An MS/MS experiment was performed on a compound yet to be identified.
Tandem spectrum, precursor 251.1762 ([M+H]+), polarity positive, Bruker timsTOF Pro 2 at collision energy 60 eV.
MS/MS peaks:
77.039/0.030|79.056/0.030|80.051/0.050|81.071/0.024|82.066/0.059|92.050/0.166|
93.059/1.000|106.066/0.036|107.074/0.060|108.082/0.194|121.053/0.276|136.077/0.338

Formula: C14H22N2O2. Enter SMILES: O=C(NCC1CCCC1O)c1ccn(C)c1CC.
